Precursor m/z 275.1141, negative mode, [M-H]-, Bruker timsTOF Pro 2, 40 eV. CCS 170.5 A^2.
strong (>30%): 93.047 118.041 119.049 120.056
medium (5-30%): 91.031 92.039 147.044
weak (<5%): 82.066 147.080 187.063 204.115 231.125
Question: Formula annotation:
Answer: C13H16N4O3
Question: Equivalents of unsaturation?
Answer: 8
Question: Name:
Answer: 2-({imidazo[1,2-b]pyridazin-3-yl}formamido)hexanoic acid
Question: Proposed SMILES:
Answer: C(CCCC)(NC(=O)c1cnc2cccnn12)C(=O)O
